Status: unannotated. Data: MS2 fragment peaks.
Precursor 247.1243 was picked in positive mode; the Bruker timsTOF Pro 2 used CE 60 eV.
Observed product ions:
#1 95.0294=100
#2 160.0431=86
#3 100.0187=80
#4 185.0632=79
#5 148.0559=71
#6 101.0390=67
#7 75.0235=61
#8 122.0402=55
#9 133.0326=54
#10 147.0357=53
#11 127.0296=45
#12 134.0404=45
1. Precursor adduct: [M+H]+
2. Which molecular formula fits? C14H15FN2O
3. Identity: 2-fluoro-6-{5-oxa-8-azaspiro[3.5]nonan-8-yl}benzonitrile
4. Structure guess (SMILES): N#Cc1c(F)cccc1N1CCOC2(CCC2)C1
